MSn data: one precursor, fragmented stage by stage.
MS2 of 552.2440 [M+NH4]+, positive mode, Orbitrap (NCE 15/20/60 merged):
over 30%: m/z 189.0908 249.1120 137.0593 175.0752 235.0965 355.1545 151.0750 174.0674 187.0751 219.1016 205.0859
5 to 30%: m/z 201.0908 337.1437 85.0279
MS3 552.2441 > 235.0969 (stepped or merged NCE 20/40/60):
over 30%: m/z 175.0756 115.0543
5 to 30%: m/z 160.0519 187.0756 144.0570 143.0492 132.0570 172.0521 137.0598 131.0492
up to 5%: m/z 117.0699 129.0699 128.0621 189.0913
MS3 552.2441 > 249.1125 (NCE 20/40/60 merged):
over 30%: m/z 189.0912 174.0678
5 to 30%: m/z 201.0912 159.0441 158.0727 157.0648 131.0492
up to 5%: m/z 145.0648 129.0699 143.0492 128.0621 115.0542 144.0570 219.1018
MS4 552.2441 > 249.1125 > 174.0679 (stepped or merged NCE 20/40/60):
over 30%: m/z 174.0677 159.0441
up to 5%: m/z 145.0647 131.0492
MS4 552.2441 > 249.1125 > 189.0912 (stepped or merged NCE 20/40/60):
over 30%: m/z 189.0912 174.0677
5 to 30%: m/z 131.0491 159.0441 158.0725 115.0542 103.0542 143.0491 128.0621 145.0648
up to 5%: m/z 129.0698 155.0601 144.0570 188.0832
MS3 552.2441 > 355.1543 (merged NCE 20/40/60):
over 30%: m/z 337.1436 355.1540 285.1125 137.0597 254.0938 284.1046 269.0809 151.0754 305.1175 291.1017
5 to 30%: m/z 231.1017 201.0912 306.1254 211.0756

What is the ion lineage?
C27H38NO11+ -(C14H23NO7)-> C13H15O4+
C27H38NO11+ -(C13H21NO7)-> C14H17O4+ -(C3H7O2)-> C11H10O2+
C27H38NO11+ -(C13H21NO7)-> C14H17O4+ -(C2H4O2)-> C12H13O2+
C27H38NO11+ -(C6H15NO6)-> C21H23O5+
formula	C27H34O11
np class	Shikimates and Phenylpropanoids > Lignans > Furofuranoid lignans
smiles	COc1ccc(C2OCC3C(c4ccc(OC5OC(CO)C(O)C(O)C5O)c(OC)c4)OCC23)cc1OC
name	Phillyrin
